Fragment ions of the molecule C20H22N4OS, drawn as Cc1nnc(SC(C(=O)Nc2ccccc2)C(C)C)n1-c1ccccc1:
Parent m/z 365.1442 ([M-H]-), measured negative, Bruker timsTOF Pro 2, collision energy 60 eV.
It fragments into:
strong (>30%): 117.047 158.072
medium (5-30%): 190.044
weak (<5%): 92.050
